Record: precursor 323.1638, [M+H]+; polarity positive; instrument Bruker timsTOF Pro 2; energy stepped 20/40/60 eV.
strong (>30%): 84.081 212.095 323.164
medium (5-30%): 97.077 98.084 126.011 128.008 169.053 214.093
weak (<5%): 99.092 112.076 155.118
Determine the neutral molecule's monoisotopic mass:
322.1560
Provide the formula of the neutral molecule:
C16H23ClN4O
Enter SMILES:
O=C1NCCCCC1N1CCN(Cc2ccc(Cl)cn2)CC1
